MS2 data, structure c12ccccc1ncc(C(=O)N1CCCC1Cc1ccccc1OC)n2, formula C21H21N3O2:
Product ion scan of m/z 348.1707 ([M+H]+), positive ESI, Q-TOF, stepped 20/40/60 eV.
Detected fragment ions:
{"mz": [91.055, 102.034, 121.065, 129.045, 131.060, 145.075, 157.040, 175.111, 186.067, 190.123, 251.119, 348.172], "intensity": [0.495, 0.148, 0.612, 1.000, 0.204, 0.144, 0.109, 0.221, 0.310, 0.139, 0.223, 0.791]}
CCS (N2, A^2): 176.8
